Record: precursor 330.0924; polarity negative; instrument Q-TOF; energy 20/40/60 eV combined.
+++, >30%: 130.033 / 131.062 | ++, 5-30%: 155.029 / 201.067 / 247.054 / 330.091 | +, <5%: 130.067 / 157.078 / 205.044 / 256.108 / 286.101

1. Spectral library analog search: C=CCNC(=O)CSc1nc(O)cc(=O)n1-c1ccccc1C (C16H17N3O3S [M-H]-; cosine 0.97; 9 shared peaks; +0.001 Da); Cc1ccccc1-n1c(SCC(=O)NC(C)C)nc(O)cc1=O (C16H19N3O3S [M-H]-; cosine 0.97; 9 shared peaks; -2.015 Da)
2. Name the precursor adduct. [M-H]-
3. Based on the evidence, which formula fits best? C16H17N3O3S
4. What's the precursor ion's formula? C16H16N3O3S-
5. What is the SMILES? Cc1ccccc1-n1c(SCC(=O)NC2CC2)nc(O)cc1=O
